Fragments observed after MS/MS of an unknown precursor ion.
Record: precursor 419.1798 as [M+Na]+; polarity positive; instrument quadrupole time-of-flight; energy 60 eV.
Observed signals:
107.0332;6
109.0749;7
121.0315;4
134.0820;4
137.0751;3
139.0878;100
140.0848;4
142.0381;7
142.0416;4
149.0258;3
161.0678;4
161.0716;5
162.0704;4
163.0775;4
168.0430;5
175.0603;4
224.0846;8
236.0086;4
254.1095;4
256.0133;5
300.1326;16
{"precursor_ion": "C20H24N6NaO3+", "formula": "C20H24N6O3", "smiles": "O=C(CN1CCN(C2CC2)C1=O)N1CCC(c2nc(-c3ccccn3)no2)CC1"}
